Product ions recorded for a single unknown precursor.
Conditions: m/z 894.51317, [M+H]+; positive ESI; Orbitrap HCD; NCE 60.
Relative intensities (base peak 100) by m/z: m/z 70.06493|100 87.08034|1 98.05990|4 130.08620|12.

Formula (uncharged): C50H67N7O8
Propose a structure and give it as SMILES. COC(=O)NC(C(=O)N1CCCC1C(=O)Nc1ccc(C2CCC(c3ccc(NC(=O)C4CCCN4C(=O)C(NC(=O)OC)C(C)C)cc3)N2c2ccc(C(C)(C)C)cc2)cc1)C(C)C
Identified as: Ombitasvir
